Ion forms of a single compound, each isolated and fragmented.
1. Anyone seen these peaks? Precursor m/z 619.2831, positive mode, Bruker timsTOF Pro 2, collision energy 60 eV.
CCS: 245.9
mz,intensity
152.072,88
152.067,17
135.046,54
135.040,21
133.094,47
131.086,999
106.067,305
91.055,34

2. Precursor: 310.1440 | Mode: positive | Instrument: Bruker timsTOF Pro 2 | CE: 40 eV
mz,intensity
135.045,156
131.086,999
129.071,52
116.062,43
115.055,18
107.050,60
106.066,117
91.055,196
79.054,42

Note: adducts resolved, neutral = 309.1379 from 619.2831 as [2M+H]+, 309.1367 from 310.1440 as [M+H]+.
Formula: C19H19NO3
Q: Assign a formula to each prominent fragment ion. from the [2M+H]+ precursor, 152.072 C8H10NO2+; 135.046 C8H7O2+; 131.086 C10H11+; 106.067 C7H8N+; 91.055 C7H7+
2D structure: O=C(NC(C(=O)O)c1ccccc1)C1CCc2ccccc2C1
